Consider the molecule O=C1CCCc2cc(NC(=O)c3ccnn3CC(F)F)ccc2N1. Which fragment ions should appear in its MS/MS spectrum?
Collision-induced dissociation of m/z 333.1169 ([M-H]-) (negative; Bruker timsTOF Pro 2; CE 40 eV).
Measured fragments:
<pre>
	84.026 : 14%
	91.031 : 22%
	133.027 : 5%
	134.035 : 9%
	159.056 : 15%
	199.087 : 38%
	201.067 : 26%
	223.092 : 2%
	239.094 : 9%
	249.078 : 34%
	251.094 : 100%
	265.073 : 9%
	265.103 : 3%
	266.095 : 2%
	275.094 : 19%
	293.105 : 50%
</pre>
CCS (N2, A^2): 179.1
